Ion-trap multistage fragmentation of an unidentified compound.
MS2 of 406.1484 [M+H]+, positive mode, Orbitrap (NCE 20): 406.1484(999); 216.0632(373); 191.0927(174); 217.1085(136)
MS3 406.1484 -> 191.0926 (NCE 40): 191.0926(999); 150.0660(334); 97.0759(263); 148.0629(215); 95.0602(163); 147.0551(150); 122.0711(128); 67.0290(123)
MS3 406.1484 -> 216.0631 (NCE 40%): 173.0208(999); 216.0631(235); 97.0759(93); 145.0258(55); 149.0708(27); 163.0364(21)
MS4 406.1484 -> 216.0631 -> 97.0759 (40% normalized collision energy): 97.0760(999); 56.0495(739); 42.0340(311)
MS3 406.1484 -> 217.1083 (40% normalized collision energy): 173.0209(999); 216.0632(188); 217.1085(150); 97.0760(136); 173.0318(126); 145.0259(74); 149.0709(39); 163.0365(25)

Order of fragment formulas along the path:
C19H19F3N5O2+ -(C10H8F3NO)-> C9H11N4O+
C19H19F3N5O2+ -(C9H10N4O)-> C10H9F3NO+
C19H19F3N5O2+ -(C8H6F3NO)-> C11H13N4O+
Predicted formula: C19H18F3N5O2
What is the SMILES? Cc1cc(C)n(-c2ccc(=O)n(CCNC(=O)c3cccc(C(F)(F)F)c3)n2)n1
